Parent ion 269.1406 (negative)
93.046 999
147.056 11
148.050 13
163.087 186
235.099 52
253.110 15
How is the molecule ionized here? [M-H]-. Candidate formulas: C15H18N4O (-0.7 ppm), C15H26S2 (+1.0 ppm), C8H15FN10 (+5.0 ppm), C13H23N2O2P (-6.8 ppm); 17 CHNOPSFCl formulas within 10 ppm. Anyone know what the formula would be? C15H18N4O. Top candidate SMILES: CN(C)c1cccc(C(=O)N2CCc3nc[nH]c3C2)c1. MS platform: Bruker timsTOF Pro 2. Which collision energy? 40 eV. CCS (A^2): 165.1.
